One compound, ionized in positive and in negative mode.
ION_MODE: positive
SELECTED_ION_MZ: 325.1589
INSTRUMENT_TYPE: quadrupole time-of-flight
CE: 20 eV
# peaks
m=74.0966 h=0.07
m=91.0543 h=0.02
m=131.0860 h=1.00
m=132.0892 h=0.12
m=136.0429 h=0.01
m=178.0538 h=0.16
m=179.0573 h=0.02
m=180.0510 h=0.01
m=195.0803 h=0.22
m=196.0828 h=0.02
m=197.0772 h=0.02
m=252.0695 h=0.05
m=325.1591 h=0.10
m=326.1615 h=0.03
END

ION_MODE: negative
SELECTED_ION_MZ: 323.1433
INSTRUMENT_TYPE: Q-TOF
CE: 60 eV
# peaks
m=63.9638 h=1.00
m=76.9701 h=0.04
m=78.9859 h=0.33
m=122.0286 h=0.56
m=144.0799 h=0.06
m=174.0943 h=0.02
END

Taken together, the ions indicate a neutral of 324.1516 from 325.1589 as [M+H]+, 324.1506 from 323.1433 as [M-H]-.
formula: C16H24N2O3S
fragments: from the [M-H]- precursor, 144.0799 C10H10N-; 122.0286 C3H8NO2S-; 78.9859 CH3O2S-; 76.9701 CHO2S-; 63.9638 O2S-
smiles: c1cccc2c1CC(NC(=O)CS(=O)(=O)N(CC)CC)CC2
